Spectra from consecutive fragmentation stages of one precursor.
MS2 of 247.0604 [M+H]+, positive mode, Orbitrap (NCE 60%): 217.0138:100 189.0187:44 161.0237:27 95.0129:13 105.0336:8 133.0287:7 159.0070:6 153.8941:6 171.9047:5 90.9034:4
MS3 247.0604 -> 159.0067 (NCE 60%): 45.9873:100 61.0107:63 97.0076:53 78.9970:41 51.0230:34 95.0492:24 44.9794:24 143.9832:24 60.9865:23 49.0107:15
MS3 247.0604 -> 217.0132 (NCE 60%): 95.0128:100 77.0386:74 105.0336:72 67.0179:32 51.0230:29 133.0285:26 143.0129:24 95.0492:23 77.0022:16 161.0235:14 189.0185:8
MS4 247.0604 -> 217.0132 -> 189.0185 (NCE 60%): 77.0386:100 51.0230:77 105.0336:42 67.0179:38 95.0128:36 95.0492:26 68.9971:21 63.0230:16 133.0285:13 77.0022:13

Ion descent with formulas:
C13H11O5+ -(C2H6)-> C11H5O5+ -(CO)-> C10H5O4+
formula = C13H10O5
class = Furanocoumarins
smiles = COc1c2ccoc2c(OC)c2oc(=O)ccc12
name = Isopimpinellin
reported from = Apium graveolens, Toddalia asiatica, Ruta graveolens, Cnidium monnieri and others
